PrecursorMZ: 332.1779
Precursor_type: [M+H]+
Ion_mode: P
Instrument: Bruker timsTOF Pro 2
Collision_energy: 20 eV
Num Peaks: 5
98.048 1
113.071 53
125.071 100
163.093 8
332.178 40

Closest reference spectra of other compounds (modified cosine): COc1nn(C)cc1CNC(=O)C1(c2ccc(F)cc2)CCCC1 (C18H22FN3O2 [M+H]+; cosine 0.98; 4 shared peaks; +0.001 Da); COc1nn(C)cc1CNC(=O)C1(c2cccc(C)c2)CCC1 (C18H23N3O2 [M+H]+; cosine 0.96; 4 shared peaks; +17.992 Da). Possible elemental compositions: C18H22FN3O2 (+3.1 ppm), C18H25N3OS (-3.7 ppm), C11H27F2N5S2 (+9.1 ppm), C17H30ClNOS (-9.2 ppm); 36 CHNOPSFCl formulas within 10 ppm. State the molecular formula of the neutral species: C18H22FN3O2. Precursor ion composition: C18H23FN3O2+. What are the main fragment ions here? 163.093 C11H12F+; 125.071 C6H9N2O+; 113.071 C5H9N2O+. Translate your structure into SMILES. COc1nn(C)cc1CNC(=O)C1(c2cccc(F)c2)CCCC1.
